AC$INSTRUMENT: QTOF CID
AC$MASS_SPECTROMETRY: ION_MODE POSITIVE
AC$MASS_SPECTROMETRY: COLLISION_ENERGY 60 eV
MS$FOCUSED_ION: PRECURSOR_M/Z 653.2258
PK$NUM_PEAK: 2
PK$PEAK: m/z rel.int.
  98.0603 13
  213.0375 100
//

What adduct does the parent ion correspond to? [2M+H]+. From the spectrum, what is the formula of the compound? C18H18N2O2S. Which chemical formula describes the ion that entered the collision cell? C36H37N4O4S2+. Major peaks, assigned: 213.0375 C13H9OS+, 98.0603 C5H8NO+. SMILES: CN1CC(NC(=O)c2ccccc2Sc2ccccc2)CC1=O.
